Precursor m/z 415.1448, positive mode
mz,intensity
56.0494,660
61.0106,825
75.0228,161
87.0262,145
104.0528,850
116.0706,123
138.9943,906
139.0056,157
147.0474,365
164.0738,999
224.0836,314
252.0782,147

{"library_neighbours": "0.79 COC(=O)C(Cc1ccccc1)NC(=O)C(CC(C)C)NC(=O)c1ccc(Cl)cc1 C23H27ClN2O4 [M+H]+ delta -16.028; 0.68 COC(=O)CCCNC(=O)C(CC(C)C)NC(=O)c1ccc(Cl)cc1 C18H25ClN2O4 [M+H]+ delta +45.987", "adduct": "[M+NH4]+", "formula": "C20H19N3O4S", "rdbe": "13", "instrument": "Orbitrap ID-X, MSn scans merged into one pseudo-MS2", "collision_energy": "stepped or merged NCE 15/20/40/60"}
